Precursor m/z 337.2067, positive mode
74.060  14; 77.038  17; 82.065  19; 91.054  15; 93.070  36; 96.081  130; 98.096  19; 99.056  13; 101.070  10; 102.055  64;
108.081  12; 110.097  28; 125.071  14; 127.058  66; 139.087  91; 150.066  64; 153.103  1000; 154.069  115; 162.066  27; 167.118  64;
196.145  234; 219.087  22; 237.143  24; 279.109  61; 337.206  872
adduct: [M+H]+
neutral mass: 336.1984
formula: C17H28N4OS
smiles: CC(C)(C)c1cnc(CN2CCC(N3CCCNC3=O)CC2)s1
name: 1-{1-[(5-tert-butyl-1,3-thiazol-2-yl)methyl]piperidin-4-yl}-1,3-diazinan-2-one
instrument: Bruker timsTOF Pro 2
collision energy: stepped 20/40/60 eV
ccs: 185.9
